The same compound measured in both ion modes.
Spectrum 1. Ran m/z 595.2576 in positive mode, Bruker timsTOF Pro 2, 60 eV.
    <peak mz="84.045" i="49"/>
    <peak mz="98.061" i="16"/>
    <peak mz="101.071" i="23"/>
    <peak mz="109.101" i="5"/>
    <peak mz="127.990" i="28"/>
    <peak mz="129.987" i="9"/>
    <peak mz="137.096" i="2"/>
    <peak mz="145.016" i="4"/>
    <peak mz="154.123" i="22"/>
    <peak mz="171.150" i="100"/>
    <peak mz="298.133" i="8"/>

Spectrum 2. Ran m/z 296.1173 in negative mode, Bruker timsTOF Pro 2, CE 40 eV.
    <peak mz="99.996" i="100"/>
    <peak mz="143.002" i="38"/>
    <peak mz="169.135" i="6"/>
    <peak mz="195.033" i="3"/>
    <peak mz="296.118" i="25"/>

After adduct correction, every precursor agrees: 297.1252 from 595.2576 as [2M+H]+, 297.1246 from 296.1173 as [M-H]-.
Formula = C14H20ClN3O2
Fragments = from the [2M+H]+ precursor, 171.150 C9H19N2O+, 154.123 C9H16NO+, 127.990 C5H3ClNO+, 101.071 C4H9N2O+, 84.045 C4H6NO+
Smiles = C(C)(C)(C)C1NC(=O)CCC1NC(=O)c1cc(Cl)c[nH]1
